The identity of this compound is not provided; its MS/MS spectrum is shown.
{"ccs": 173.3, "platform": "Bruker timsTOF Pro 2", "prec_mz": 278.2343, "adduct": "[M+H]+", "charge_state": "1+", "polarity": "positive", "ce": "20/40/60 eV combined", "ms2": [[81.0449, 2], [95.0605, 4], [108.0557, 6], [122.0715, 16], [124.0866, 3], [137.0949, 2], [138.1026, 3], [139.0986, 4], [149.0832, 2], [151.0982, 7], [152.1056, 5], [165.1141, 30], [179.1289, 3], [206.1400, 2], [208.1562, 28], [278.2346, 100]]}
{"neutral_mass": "277.2266", "precursor_ion": "C15H28N5+", "fragments": "208.1562 C10H18N5+, 165.1141 C8H13N4+, 122.0715 C6H8N3+", "formula": "C15H27N5", "rdbe": "5", "smiles": "CCC(C)(C)N1CCN(c2ccnc(N(C)C)n2)CC1"}
